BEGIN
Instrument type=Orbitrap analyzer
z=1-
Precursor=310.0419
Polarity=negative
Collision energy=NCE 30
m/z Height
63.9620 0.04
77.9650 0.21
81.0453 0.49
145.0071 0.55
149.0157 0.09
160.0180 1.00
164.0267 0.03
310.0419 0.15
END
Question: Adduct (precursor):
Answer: [M-H]-
Question: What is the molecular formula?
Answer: C13H14ClN3O2S
Question: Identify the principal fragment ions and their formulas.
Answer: 160.0180 C4H6N3O2S-; 145.0071 C4H5N2O2S-; 81.0453 C4H5N2-
Question: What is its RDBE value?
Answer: 8
Question: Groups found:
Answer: sulfonamide; benzene ring; pyrazole; aryl chloride
Question: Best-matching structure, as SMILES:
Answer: O=S(=O)(NC1CCc2c(Cl)cccc21)c1cnn(C)c1
